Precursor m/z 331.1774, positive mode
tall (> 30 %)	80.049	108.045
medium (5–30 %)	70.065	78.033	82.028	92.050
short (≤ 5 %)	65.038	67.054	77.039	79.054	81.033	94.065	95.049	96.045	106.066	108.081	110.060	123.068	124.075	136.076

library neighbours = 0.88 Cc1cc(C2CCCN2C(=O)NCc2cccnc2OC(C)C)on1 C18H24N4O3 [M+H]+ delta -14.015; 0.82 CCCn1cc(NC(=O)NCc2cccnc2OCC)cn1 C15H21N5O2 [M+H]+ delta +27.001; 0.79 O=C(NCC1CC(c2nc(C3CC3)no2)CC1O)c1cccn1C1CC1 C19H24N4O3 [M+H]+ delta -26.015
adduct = [M+H]+
neutral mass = 330.1692
formula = C17H22N4O3
precursor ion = C17H23N4O3+
fragments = 108.045 C6H6NO+; 96.045 C5H6NO+; 94.065 C6H8N+; 92.050 C6H6N+; 82.028 C4H4NO+; 80.049 C5H6N+; 78.033 C5H4N+; 70.065 C4H8N+
diagnostic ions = 70.065 = pyrrolinium (proline/pyrrolidine immonium)
smiles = CCOc1ncccc1CNC(=O)N1CCCC1c1cc(C)no1
name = N-[(2-ethoxypyridin-3-yl)methyl]-2-(3-methyl-1,2-oxazol-5-yl)pyrrolidine-1-carboxamide
instrument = Bruker timsTOF Pro 2
collision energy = 60 eV
ccs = 171.2
